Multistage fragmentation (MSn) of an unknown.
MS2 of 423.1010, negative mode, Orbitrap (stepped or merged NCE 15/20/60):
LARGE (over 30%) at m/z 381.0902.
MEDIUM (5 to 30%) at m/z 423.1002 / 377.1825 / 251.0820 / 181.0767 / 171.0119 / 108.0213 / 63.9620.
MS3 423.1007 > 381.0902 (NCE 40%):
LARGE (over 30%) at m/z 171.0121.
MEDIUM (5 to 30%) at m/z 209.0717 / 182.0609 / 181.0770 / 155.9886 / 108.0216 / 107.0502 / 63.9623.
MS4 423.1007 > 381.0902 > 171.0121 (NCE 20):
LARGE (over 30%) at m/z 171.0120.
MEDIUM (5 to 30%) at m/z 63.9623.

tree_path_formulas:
C22H19N2O5S- -(C2H2O)-> C20H17N2O4S- -(C13H10N2O)-> C7H7O3S-
1. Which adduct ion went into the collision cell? [M-H]-
2. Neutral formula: C22H20N2O5S
3. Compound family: Benzene and substituted derivatives / Sulfanilides
4. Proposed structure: COc1ccc(S(=O)(=O)N(C(C)=O)c2ccccc2C=Cc2cc[n+]([O-])cc2)cc1
